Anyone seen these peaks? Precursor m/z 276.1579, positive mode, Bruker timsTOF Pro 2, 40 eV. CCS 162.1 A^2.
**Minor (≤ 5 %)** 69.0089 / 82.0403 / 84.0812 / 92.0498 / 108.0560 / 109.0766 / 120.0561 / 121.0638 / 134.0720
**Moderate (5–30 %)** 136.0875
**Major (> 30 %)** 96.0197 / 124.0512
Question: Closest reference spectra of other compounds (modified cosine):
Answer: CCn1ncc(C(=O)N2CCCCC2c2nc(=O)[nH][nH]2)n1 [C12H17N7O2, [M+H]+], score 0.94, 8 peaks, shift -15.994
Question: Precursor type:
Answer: [M+H]+
Question: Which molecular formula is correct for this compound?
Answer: C12H17N7O
Question: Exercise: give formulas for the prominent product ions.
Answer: 136.0875 C7H10N3+; 124.0512 C5H6N3O+; 96.0197 C3H2N3O+
Question: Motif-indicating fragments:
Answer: 84.0812 = tetrahydropyridinium (piperidine type)
Question: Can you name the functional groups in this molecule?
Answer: amide; piperidine
Question: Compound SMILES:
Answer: CCn1ncc(C(=O)N2CCCCC2c2nc[nH]n2)n1
